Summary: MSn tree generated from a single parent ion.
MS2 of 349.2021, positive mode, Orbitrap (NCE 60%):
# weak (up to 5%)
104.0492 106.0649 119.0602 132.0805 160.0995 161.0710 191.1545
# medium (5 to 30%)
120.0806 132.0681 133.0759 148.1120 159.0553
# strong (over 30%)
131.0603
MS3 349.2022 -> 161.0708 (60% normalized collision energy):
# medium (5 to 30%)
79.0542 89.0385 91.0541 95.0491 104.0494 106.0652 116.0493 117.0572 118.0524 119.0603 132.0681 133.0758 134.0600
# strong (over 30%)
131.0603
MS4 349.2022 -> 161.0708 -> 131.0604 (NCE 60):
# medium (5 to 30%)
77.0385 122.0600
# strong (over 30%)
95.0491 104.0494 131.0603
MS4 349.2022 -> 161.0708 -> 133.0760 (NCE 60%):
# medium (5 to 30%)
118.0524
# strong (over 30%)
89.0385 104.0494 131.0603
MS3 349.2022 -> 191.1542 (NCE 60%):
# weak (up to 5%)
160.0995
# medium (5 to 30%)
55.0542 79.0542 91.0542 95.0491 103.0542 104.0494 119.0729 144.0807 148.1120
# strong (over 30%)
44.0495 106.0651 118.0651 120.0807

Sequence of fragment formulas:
C21H25N4O+ -(C12H16N2)-> C9H9N2O+ -(CH2O)-> C8H7N2+
C21H25N4O+ -(C12H16N2)-> C9H9N2O+ -(CO)-> C8H9N2+
C21H25N4O+ -(C9H6N2O)-> C12H19N2+
ADDUCT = [M+H]+
FORMULA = C21H24N4O
SMILES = CCC1CN(c2ccccc2)CCN1C(=O)Cc1c[nH]c2ncccc12
